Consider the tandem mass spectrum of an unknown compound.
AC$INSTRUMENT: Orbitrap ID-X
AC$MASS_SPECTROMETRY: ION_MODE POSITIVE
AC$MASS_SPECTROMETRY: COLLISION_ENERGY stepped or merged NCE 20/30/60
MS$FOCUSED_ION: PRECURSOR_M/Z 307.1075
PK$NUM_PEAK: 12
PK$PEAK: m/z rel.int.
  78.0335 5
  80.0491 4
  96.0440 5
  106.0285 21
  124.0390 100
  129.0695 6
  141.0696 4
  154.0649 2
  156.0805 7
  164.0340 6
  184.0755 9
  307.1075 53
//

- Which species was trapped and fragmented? [M+H]+
- Formula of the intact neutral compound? C18H14N2O3
- Connectivity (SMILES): O=C(COC(=O)c1cccnc1)Nc1ccc2ccccc2c1
